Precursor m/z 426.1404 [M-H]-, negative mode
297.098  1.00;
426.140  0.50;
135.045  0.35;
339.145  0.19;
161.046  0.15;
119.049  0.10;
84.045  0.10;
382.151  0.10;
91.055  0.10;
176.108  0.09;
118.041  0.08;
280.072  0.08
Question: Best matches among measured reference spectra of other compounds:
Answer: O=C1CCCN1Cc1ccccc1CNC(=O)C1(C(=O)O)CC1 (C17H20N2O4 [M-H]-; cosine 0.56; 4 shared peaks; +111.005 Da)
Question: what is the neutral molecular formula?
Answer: C20H21N5O6
Question: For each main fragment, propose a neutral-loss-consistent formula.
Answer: 382.151 C19H20N5O4-; 339.145 C18H19N4O3-; 161.046 C7H5N4O-; 119.049 C6H5N3-; 84.045 C4H6NO-
Question: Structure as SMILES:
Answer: NC1=NC(=O)C2C(CCc3ccc(C(=O)NC(CCC(=O)O)C(=O)O)cc3)=CN=C2N1
Question: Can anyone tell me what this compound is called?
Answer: Pemetrexed (disodium hemipenta
Question: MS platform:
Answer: Orbitrap ID-X, MSn scans merged into one pseudo-MS2
Question: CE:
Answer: merged NCE 20/30/40/60
